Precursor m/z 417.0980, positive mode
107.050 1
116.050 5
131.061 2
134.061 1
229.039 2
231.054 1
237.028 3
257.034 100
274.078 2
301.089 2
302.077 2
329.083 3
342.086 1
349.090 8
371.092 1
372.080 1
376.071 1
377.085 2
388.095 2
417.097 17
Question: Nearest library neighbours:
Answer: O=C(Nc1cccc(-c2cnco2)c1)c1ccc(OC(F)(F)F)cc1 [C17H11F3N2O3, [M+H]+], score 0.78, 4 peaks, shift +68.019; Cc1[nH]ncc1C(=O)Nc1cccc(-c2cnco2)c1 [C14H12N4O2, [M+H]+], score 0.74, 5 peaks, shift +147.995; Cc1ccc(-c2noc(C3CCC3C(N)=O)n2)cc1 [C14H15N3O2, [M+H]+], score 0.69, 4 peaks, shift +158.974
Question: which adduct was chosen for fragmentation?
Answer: [M+H]+
Question: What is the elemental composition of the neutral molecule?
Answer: C20H12F4N4O2
Question: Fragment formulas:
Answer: 329.083 C19H10FN4O+; 257.034 C11H5F4N2O+; 116.050 C8H6N+
Question: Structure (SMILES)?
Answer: O=C(Nc1ccc(-c2cnco2)cc1)c1cnn(-c2ccc(F)cc2)c1C(F)(F)F
Question: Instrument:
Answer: Bruker timsTOF Pro 2
Question: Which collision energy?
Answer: 40 eV
Question: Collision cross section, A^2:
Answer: 207.5
